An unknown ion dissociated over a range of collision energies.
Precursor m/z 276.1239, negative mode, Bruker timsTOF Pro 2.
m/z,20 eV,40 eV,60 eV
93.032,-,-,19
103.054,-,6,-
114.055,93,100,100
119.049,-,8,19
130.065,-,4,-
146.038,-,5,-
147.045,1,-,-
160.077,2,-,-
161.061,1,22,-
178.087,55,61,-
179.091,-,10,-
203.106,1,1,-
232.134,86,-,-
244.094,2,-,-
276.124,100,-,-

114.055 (C5H8NO2-) becomes the base peak at high energy, while 276.124 (C15H18NO4-) holds that role at low energy.
By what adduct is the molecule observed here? [M-H]-
Note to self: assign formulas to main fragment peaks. 232.134 C14H18NO2-; 178.087 C10H12NO2-; 161.061 C10H9O2-; 119.049 C8H7O-; 114.055 C5H8NO2-
Formula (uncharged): C15H19NO4
Compound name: 1-[3-(3-methoxyphenyl)propanoyl]pyrrolidine-3-carboxylic acid
Elucidated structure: COc1cccc(CCC(=O)N2CCC(C(=O)O)C2)c1
